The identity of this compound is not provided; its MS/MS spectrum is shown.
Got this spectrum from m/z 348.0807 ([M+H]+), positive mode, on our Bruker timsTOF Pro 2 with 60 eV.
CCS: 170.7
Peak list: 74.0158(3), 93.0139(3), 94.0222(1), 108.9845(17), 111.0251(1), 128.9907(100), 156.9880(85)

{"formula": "C18H15ClFNO3", "smiles": "COC(=O)C1CCN(C(=O)c2ccc(F)cc2Cl)c2ccccc21", "name": "methyl 1-(2-chloro-4-fluorobenzoyl)-1,2,3,4-tetrahydroquinoline-4-carboxylate"}
